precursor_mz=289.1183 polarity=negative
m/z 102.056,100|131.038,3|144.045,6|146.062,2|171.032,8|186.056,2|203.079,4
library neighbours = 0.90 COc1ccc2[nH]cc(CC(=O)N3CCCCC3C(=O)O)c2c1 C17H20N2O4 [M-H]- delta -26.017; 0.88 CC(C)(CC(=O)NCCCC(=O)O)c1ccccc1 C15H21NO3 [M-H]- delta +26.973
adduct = [M-H]-
neutral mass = 290.1267
formula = C15H18N2O4
fragments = 171.032 C10H5NO2-, 144.045 C9H6NO-, 102.056 C4H8NO2-
rdbe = 8
smiles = c1cc2cc(OC)ccc2n1CC(=O)NC(C)CC(=O)O
instrument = Bruker timsTOF Pro 2
collision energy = 40 eV
ccs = 176.0
